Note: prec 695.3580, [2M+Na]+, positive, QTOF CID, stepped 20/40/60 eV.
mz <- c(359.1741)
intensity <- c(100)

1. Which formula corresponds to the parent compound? C21H24N2O2
2. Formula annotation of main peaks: 359.1741 C21H24N2NaO2+
3. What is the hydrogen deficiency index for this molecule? 11
